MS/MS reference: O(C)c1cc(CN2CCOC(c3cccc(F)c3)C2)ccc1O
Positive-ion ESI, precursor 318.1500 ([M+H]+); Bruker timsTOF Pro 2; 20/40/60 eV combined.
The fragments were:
137.061 <999>
122.037 <173>
94.042 <111>
182.098 <98>
CCS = 179.2
